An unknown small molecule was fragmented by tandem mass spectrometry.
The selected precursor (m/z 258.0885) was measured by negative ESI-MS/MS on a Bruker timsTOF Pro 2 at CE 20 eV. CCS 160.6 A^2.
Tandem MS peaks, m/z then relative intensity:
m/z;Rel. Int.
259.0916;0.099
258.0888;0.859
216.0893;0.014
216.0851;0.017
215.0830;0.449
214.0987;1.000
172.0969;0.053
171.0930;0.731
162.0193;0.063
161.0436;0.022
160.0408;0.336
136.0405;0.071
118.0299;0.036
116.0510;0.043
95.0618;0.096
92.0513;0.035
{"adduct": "[M-H]-", "neutral_mass": "259.0957", "neutral_losses": "CO2 (carbon dioxide) to 214.0987", "formula": "C13H13N3O3", "rdbe": "9", "groups": "carboxylic acid, amide, benzene ring, pyrazole", "smiles": "CCc1cc(C(=O)Nc2ccc(C(=O)O)cc2)n[nH]1"}
